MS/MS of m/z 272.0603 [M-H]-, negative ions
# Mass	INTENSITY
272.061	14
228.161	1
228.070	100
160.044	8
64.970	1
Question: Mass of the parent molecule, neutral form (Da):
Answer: 273.0671
Question: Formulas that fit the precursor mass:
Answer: C11H15NO5S (+1.8 ppm), C8H14ClF2N3O3 (-5.9 ppm), C12H16FNOS2 (+6.7 ppm), C9H9F6N3 (-9.1 ppm); 33 CHNOPSFCl formulas within 10 ppm
Question: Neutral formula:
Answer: C11H15NO5S
Question: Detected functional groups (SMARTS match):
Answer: carboxylic acid; sulfonamide; piperidine; furan
Question: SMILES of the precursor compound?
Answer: CC1CC(C(=O)O)CN(S(=O)(=O)c2ccoc2)C1
Question: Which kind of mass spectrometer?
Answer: Bruker timsTOF Pro 2
Question: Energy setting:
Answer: 20 eV
Question: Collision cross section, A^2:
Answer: 156.9
